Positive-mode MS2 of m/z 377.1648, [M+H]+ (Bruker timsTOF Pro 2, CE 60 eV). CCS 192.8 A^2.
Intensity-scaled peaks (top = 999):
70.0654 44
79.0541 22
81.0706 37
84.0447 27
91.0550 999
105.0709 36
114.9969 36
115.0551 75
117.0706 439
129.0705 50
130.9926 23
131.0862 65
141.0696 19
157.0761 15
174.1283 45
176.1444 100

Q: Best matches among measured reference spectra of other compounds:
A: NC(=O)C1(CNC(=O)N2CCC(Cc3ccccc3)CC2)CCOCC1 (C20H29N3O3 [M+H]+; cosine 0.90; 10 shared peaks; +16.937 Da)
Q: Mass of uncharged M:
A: 376.1569
Q: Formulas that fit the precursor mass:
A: C18H21F5N2O (+0.3 ppm), C13H28O12 (-1.5 ppm), C18H24N4O3S (+1.6 ppm), C14H20N10OS (+8.8 ppm), C14H28Cl2F2N4O (-8.8 ppm); 98 CHNOPSFCl formulas within 10 ppm
Q: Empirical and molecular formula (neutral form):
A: C18H24N4O3S
Q: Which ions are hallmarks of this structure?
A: 91.0550 = benzyl/tropylium, 70.0654 = pyrrolinium (proline/pyrrolidine immonium)
Q: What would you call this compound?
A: 1-{3-oxo-3-[2-(2-phenylethyl)pyrrolidin-1-yl]propyl}-1H-pyrazole-4-sulfonamide
Q: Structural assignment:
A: NS(=O)(=O)c1cnn(CCC(=O)N2CCCC2CCc2ccccc2)c1
